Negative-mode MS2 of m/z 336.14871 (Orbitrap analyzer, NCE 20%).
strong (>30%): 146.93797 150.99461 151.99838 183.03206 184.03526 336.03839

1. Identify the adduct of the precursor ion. [M+Cl]-
2. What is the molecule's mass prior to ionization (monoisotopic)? 301.1790
3. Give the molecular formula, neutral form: C17H23N3O2
4. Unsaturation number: 8
5. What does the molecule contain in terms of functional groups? amide; benzene ring
6. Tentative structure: CCCCC(=O)NN=C(C)c1cccc(NC(=O)C2CC2)c1
